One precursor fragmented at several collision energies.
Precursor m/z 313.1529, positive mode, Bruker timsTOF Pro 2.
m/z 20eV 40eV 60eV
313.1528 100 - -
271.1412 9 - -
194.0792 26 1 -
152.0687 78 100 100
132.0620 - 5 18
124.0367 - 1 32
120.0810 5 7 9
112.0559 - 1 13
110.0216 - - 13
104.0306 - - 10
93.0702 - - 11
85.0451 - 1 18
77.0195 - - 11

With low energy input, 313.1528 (C16H20F3N2O+) is the prominent product ion; with high energy input, 152.0687 (C6H9F3N+) is.
adduct: [M+H-CH3OH]+
fragments: 194.0792 C8H11F3NO+; 152.0687 C6H9F3N+; 132.0620 C6H8F2N+; 124.0367 C4H5F3N+; 110.0216 C3H3F3N+; 93.0702 C7H9+; 77.0195 C3H3F2+
formula: C17H23F3N2O2
smiles: COCc1ccc(CNC2CCC(C(F)(F)F)N(C(C)=O)C2)cc1
name: 1-[5-({[4-(methoxymethyl)phenyl]methyl}amino)-2-(trifluoromethyl)piperidin-1-yl]ethan-1-one
